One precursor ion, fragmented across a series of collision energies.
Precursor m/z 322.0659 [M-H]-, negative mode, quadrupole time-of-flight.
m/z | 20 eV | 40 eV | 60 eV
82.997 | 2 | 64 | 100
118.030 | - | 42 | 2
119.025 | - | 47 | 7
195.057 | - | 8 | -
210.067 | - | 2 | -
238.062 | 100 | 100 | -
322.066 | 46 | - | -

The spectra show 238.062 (C13H8N3O2-) as the strongest signal at low energy, with 82.997 (C4H3S-) taking its place at high energy.
Fragments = 238.062 C13H8N3O2-, 119.025 C6H3N2O-, 118.030 C7H4NO-, 82.997 C4H3S-
Formula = C17H13N3O2S
Name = N-{3-[(pyridin-3-yl)carbamoyl]phenyl}thiophene-2-carboxamide
Smiles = O=C(Nc1cccnc1)c1cccc(NC(=O)c2cccs2)c1
